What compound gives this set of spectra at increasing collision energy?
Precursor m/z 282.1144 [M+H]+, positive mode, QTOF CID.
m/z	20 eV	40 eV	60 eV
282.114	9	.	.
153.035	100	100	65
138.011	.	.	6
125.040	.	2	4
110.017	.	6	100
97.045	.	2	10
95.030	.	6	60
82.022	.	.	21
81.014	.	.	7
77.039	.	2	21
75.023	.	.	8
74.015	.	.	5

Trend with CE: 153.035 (C8H6FO2+) dominant early, 110.017 (C6H3FO+) dominant late.
Annotated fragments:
153.035 C8H6FO2+, 110.017 C6H3FO+, 97.045 C6H6F+, 95.030 C6H4F+, 82.022 C5H3F+, 77.039 C6H5+
What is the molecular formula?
C14H16FNO4
Give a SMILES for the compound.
C1CC1CN(CC(=O)O)C(=O)c1ccc(OC)cc1F
